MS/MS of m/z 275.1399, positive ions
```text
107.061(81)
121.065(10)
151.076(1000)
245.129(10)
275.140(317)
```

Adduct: [M+H]+
Formula: C15H18N2O3
Fragments: 151.076 C9H11O2+, 107.061 C6H7N2+
Smiles: COc1cc(CNc2ccc(CO)cn2)cc(OC)c1
Name: (6-{[(3,5-dimethoxyphenyl)methyl]amino}pyridin-3-yl)methanol
Instrument: Bruker timsTOF Pro 2
Collision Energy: 20 eV
Ccs: 166.0
